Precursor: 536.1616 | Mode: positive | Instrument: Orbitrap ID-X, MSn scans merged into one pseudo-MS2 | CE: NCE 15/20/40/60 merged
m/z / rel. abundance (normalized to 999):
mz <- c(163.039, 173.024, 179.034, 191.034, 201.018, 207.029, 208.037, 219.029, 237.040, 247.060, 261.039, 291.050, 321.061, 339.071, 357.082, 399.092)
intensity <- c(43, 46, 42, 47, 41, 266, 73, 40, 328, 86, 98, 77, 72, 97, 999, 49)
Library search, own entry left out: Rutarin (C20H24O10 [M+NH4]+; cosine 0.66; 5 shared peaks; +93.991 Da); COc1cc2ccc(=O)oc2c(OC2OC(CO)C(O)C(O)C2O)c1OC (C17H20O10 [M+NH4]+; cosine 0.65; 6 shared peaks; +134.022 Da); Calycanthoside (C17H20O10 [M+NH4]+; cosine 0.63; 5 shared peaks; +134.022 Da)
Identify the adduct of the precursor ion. [M+NH4]+
Formulas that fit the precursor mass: C19H26ClF3N2O9 (-0.2 ppm), C21H26O15 (+1.2 ppm), C14H25F6N6O4PS (-4.3 ppm); 281 CHNOPSFCl formulas within 5 ppm
Molecular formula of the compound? C21H26O15
Putative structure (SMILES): O=c1ccc2c(O)c(C3OC(CO)C(O)C(O)C3O)c(O)c(OC3OC(CO)C(O)C(O)C3O)c2o1
